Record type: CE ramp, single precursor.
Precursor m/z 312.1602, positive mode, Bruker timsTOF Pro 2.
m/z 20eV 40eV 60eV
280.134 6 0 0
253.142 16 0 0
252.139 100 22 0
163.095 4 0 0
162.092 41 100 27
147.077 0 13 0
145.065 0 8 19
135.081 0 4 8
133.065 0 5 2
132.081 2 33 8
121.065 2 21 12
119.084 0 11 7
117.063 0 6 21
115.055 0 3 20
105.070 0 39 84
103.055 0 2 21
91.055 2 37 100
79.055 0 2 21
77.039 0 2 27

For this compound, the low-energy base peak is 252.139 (C17H18NO+) and the high-energy base peak is 91.055 (C7H7+).
adduct: [M+H]+
fragments: 252.139 C17H18NO+; 162.092 C10H12NO+; 145.065 C10H9O+; 132.081 C9H10N+; 121.065 C8H9O+; 119.084 C9H11+; 115.055 C9H7+; 105.070 C8H9+
formula: C19H21NO3
smiles: c1cc2c(cc1C)CN(C(=O)C(OC)c1ccccc1)CCO2
